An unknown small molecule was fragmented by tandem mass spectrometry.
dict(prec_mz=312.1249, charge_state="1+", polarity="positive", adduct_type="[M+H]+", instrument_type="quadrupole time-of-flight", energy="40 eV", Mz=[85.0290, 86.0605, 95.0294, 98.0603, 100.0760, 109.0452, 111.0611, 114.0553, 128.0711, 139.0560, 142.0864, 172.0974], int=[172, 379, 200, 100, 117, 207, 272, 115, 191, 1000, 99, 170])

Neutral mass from [M+H]+: 312.1249 - 1.0073 = 311.1176 Da.
formula_candidates=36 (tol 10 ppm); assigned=C15H18FNO5; error=+2.3 ppm; rdbe=7
Top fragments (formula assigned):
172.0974 C8H14NO3+, loss of C7H5FO2
139.0560 C8H8FO+, loss of C7H11NO4
128.0711 C6H10NO2+, loss of C9H9FO3
111.0611 C7H8F+, loss of C8H11NO5
109.0452 C7H6F+, loss of C8H13NO5; fluorobenzyl
100.0760 C5H10NO+, loss of C10H9FO4; methylene-morpholinium
95.0294 C6H4F+, loss of C9H15NO5
86.0605 C4H8NO+, loss of C11H11FO4
85.0290 C4H5O2+, loss of C11H14FNO3
Each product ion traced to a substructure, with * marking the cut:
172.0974 *CC1CN(C(=O)C(C)O*)CCO1
139.0560 *C(C)Oc1cccc(F)c1
100.0760 *CC1CN(*)CCO1
95.0294 *c1cccc(F)c1
This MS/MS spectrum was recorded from CC(Oc1cccc(F)c1)C(=O)N1CCOC(CC(=O)O)C1, which has the formula C15H18FNO5.
